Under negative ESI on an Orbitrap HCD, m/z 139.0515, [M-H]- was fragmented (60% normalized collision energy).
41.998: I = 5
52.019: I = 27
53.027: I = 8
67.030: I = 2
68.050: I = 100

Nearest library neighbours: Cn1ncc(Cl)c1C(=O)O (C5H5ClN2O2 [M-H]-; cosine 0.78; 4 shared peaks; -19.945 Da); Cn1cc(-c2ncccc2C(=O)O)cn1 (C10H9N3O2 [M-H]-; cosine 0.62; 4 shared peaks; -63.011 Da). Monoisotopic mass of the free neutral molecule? 140.0586. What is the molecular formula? C6H8N2O2. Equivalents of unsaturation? 4. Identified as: 1,4-dimethyl-1H-pyrazole-5-carboxylic acid. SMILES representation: Cc1cnn(C)c1C(=O)O.
